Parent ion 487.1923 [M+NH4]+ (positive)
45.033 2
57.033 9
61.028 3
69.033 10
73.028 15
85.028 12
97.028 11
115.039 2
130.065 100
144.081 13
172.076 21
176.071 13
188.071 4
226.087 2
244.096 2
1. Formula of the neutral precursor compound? C21H27NO11
2. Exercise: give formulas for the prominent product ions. 176.071 C10H10NO2+; 172.076 C11H10NO+; 144.081 C10H10N+; 130.065 C9H8N+; 97.028 C5H5O2+; 85.028 C4H5O2+; 73.028 C3H5O2+; 69.033 C4H5O+
3. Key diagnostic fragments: 130.065 = indolylmethyl (quinolinium)
4. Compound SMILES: O=C(O)Cc1cn(C2OCC(O)C(O)C2OC2OC(CO)C(O)C(O)C2O)c2ccccc12
5. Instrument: Orbitrap ID-X
6. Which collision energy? NCE 60%
